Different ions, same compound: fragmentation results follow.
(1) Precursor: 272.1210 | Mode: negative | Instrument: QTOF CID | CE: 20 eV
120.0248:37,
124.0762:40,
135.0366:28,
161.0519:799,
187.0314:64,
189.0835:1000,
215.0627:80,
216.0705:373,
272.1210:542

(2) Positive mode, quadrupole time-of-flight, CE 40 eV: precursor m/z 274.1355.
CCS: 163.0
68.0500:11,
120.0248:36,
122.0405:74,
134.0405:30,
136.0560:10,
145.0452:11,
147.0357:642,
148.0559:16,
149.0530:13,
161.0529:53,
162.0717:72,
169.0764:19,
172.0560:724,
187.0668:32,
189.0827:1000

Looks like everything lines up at 273.1283 from 272.1210 as [M-H]-, 273.1282 from 274.1355 as [M+H]+ neutral.
- What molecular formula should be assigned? C15H16FN3O
- What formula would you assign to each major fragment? from the [M-H]- precursor, 216.0705 C12H9FN2O-, 215.0627 C12H8FN2O-, 189.0835 C11H10FN2-, 187.0314 C10H4FN2O-, 161.0519 C9H6FN2-
- Canonical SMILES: N#Cc1cc(F)ccc1N1CCCC1C(=O)NC1CC1
